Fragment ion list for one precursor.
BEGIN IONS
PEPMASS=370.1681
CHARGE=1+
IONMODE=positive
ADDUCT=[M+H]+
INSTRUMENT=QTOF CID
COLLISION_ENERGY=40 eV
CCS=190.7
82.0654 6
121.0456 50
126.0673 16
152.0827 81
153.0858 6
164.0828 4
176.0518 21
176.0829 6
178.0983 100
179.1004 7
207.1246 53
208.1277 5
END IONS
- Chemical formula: C19H20FN5O2
- Contained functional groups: methoxy, tertiary amine, benzene ring, piperazine, pyrimidine, aryl fluoride
- Please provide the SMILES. COc1ccnc(N2CCN(Cc3ncc(-c4ccccc4F)o3)CC2)n1
- Annotated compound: 2-(4-{[5-(2-fluorophenyl)-1,3-oxazol-2-yl]methyl}piperazin-1-yl)-4-methoxypyrimidine
